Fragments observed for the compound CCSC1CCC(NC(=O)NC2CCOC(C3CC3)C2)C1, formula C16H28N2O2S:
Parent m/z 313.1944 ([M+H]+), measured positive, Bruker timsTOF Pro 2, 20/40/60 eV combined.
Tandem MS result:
  79.054; 1.000 (C6H7+)
  313.195; 0.760 (C16H29N2O2S+)
  74.060; 0.707 (C3H8NO+)
  107.086; 0.503 (C8H11+)
  91.054; 0.451 (C7H7+)
  172.079; 0.422 (C8H14NOS+)
  77.039; 0.295 (C6H5+)
  146.100; 0.294 (C7H16NS+)
  125.096; 0.288 (C8H13O+)
  81.070; 0.270 (C6H9+)
  189.106; 0.234 (C8H17N2OS+)
  129.073; 0.221 (C7H13S+)
  67.054; 0.221 (C5H7+)
  105.070; 0.144 (C8H9+)
  127.087; 0.100 (C6H11N2O+)
  83.049; 0.097 (C5H7O+)
CCS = 177.4
